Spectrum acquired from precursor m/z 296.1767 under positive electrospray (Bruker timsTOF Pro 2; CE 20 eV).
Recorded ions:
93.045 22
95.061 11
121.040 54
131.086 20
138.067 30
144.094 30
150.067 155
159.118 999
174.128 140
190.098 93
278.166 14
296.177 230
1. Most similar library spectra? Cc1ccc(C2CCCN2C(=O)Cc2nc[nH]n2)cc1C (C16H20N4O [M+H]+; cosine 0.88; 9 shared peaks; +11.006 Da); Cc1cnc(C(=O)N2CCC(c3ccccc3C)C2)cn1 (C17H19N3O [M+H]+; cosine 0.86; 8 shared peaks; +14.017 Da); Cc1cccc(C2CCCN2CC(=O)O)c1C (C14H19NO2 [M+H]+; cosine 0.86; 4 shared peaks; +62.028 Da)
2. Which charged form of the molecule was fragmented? [M+H]+
3. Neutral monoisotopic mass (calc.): 295.1685
4. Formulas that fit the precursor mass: C8H22FN9S (-2.9 ppm), C18H21N3O (+3.3 ppm), C15H25N3OS (-8.2 ppm), C11H18FN9 (+8.5 ppm); 14 CHNOPSFCl formulas within 10 ppm
5. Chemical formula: C18H21N3O
6. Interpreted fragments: 190.098 C10H12N3O+, 174.128 C12H16N+, 159.118 C12H15+, 150.067 C7H8N3O+, 121.040 C6H5N2O+
7. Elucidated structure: Cc1ccc(C2CCCN2C(=O)c2nccnc2C)cc1C
